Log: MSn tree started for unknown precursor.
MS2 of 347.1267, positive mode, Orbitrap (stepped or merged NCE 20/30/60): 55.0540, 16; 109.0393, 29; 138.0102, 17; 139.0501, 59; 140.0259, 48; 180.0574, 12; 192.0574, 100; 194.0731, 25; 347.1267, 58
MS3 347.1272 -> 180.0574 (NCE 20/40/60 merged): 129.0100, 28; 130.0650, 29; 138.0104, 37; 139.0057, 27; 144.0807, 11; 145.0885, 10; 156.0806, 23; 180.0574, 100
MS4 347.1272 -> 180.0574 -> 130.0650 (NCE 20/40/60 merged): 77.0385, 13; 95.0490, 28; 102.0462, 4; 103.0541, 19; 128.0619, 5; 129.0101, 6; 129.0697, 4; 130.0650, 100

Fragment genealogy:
C17H20ClN4O2+ -(C7H9N3O2)-> C10H11ClN+ -(CH3Cl)-> C9H8N+
ADDUCT: [M+H]+
FORMULA: C17H19ClN4O2
SMILES: COc1nccc(C(=O)NCC2CCN(c3ccc(Cl)cc3)C2)n1
